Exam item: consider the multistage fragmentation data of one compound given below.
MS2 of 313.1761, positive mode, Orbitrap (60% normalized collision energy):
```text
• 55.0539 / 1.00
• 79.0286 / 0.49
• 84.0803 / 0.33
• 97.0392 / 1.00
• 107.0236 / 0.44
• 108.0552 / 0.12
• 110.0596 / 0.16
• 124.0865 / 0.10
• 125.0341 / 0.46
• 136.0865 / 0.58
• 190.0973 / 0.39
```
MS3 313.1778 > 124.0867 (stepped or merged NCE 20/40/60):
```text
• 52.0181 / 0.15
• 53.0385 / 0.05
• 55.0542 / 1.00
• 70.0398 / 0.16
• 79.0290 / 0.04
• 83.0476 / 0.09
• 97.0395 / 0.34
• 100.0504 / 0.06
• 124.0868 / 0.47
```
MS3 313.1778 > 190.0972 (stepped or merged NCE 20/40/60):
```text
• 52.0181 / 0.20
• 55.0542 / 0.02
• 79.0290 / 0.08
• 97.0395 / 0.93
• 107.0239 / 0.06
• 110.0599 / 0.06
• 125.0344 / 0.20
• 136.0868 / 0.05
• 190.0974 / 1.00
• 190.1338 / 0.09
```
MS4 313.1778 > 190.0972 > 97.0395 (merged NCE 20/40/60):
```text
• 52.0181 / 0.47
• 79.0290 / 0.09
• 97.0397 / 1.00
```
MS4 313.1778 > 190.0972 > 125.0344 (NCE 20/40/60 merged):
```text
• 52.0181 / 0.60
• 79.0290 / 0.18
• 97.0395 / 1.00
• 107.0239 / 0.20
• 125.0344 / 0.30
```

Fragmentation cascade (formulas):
C16H21N6O+ -(C10H11N3O)-> C6H10N3+
C16H21N6O+ -(C6H9N3)-> C10H12N3O+
1. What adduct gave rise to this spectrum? [M+H]+
2. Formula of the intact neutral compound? C16H20N6O
3. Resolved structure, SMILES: O=C(c1cnccn1)N1CCCCC1c1nncn1CC1CC1
4. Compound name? 2-{2-[4-(CYCLOPROPYLMETHYL)-4H-1,2,4-TRIAZOL-3-YL]PIPERIDINE-1-CARBONYL}PYRAZINE
